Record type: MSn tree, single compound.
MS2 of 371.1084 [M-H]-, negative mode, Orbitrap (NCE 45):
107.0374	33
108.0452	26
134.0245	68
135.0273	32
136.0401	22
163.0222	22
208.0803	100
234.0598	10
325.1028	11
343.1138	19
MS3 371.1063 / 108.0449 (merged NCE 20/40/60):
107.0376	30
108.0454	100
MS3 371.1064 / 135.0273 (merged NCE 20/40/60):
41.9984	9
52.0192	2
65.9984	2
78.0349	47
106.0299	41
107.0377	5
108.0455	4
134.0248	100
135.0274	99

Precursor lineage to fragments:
C19H19N2O4S-, minus C13H13NO3S gives C6H6NO-
C19H19N2O4S-, minus C11H12N2O4 gives C8H7S-
FORMULA	C19H20N2O4S
SMILES	CN(C)C(=O)c1cc2c(s1)CCC(C(=O)Nc1ccc3c(c1)OCO3)C2
NAME	N5-(2H-1,3-BENZODIOXOL-5-YL)-N2,N2-DIMETHYL-4,5,6,7-TETRAHYDRO-1-BENZOTHIOPHENE-2,5-DICARBOXAMIDE
